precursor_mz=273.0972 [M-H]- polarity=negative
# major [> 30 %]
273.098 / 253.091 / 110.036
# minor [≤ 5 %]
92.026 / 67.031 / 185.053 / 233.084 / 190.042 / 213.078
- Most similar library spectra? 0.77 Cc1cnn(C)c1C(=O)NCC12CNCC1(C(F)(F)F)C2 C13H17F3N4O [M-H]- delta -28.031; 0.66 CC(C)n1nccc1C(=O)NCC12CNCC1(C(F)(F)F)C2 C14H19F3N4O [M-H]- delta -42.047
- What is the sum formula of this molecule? C11H13F3N4O
- Label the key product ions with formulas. 253.091 C11H11F2N4O-, 185.053 C8H7F2N2O-, 110.036 C4H4N3O-
- Assigned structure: FC(F)(F)C12CNCC1(CNC(=O)c1ccn[nH]1)C2
- Which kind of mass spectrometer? Bruker timsTOF Pro 2
- Which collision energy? 20/40/60 eV combined
- CCS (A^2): 159.5
